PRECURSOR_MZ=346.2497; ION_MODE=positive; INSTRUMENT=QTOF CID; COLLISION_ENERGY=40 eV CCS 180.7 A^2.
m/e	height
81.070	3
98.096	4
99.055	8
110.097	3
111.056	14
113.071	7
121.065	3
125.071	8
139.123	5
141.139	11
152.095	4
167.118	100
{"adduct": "[M+H]+", "neutral_mass": "345.2416", "formula": "C20H31N3O2", "groups": "tertiary amine, urea, benzene ring, pyrrolidine", "smiles": "CC(C)Oc1ccc(CCNC(=O)N2CCC3CCC(C2)N3C)cc1"}
